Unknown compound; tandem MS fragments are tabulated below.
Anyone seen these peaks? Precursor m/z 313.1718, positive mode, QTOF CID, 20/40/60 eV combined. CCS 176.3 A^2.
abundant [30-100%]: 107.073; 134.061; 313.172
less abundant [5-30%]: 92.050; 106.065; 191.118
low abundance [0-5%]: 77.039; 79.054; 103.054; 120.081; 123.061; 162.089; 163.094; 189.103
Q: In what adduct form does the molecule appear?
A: [M+H]+
Q: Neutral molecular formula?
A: C19H21FN2O
Q: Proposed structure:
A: Cc1ccc(CC(=O)N(C2CC2)C(C)c2ccccc2F)cn1
Q: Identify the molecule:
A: N-cyclopropyl-N-[1-(2-fluorophenyl)ethyl]-2-(6-methylpyridin-3-yl)acetamide
